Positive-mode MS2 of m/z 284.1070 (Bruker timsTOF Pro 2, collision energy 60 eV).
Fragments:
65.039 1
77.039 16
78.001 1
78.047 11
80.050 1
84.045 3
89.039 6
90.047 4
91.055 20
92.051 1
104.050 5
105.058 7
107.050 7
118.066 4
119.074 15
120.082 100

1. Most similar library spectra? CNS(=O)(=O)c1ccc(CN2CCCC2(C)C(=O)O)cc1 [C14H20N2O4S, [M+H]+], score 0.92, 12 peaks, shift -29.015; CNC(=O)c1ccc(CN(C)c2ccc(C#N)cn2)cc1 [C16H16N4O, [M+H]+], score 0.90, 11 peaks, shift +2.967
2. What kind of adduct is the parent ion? [M+H]+
3. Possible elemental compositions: C12H17N3O3S (+2.3 ppm), C10H22NO4PS (-3.5 ppm), C11H22ClNO3S (-4.1 ppm), C15H13F4N (+4.6 ppm), C14H15F2NO3 (-8.0 ppm); 29 CHNOPSFCl formulas within 10 ppm
4. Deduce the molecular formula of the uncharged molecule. C12H17N3O3S
5. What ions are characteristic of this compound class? 91.055 = benzyl/tropylium, 77.039 = phenyl
6. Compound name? N-{[4-(methylsulfamoyl)phenyl]methyl}azetidine-1-carboxamide
7. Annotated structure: N(C)S(=O)(=O)c1ccc(CNC(=O)N2CCC2)cc1
